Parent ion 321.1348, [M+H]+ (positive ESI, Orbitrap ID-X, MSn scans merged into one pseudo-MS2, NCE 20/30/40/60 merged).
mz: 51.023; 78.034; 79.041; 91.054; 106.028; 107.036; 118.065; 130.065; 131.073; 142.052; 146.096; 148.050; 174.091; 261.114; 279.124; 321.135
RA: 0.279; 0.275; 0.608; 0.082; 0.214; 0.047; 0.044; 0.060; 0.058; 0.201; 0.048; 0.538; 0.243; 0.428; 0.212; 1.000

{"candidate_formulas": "C11H21F4N2O2P (-0.5 ppm), C18H16N4O2 (+0.6 ppm), C15H20ClF3N2 (+2.5 ppm); 26 CHNOPSFCl formulas within 5 ppm", "formula": "C18H16N4O2", "smiles": "Cc1cccc(N2CC(c3noc(-c4ccncc4)n3)CC2=O)c1"}
